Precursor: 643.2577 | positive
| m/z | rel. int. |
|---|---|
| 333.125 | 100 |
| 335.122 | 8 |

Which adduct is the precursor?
[2M+Na]+
State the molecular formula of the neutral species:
C15H22N2O3S
MS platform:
Bruker timsTOF Pro 2
Which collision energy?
60 eV
CCS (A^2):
252.0
